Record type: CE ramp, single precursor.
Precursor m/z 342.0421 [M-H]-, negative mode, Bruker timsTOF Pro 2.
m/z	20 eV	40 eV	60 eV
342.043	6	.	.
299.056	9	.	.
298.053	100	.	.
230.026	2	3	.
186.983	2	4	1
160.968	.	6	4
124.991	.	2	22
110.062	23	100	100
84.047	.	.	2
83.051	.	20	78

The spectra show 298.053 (C13H14Cl2N3O-) as the strongest signal at low energy, with 110.062 (C6H8NO-) taking its place at high energy.
Which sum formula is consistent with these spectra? C14H15Cl2N3O3
Report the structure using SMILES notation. O=C(O)C1(C(=O)N2CCN(c3ncc(Cl)cc3Cl)CC2)CC1
